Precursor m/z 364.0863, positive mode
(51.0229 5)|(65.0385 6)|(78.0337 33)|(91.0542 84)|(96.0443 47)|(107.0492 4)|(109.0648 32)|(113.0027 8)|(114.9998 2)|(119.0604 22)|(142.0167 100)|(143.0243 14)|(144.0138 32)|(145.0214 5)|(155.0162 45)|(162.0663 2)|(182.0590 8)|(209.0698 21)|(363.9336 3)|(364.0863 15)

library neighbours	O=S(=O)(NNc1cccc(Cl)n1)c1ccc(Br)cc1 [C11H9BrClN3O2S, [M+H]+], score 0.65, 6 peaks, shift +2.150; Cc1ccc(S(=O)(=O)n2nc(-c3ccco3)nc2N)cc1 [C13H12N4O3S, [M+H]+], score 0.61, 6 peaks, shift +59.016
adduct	[M+H]+
candidate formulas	C18H13N5O2S (+0.1 ppm), C10H21Cl2FN5O2P (-1.0 ppm), C17H15ClFN3O3 (+1.2 ppm), C13H16F3N5S2 (-2.5 ppm); 55 CHNOPSFCl formulas within 5 ppm
formula	C18H13N5O2S
fragments	155.0162 C7H7O2S+; 91.0542 C7H7+
rdbe	15
smiles	c1cccc(C)c1S(=O)(=O)Nc1nc2nc3ccccc3n2cc1C#N
instrument	Orbitrap ID-X
collision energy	stepped or merged NCE 20/30/60
